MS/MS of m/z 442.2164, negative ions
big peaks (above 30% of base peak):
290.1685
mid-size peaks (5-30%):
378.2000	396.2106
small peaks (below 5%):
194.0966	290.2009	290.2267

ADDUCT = [M+HCOO]-
NEUTRAL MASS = 397.2188
FORMULA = C23H31N3OS
PRECURSOR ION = C24H32N3O3S-
FRAGMENTS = 396.2106 C23H30N3OS-, 378.2000 C23H28N3S-, 290.1685 C16H24N3S-
GROUPS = alcohol, tertiary amine, benzene ring
SMILES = c1cccc(C(O)C(NC(=S)NC2CCCCC2N(C)C)c2ccccc2)c1
INSTRUMENT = Orbitrap ID-X
COLLISION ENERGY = NCE 20%
